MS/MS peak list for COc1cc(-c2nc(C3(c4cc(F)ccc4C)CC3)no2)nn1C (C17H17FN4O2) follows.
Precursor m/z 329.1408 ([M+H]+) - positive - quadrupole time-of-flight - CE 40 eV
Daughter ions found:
# LARGE
139.051
# MEDIUM
109.046 124.027
# SMALL
129.071 134.053 149.077
CCS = 176.0
